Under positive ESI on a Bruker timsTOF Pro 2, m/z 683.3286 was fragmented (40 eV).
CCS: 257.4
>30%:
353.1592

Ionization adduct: [2M+Na]+. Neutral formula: C17H22N4O3. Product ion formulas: 353.1592 C17H22N4NaO3+.
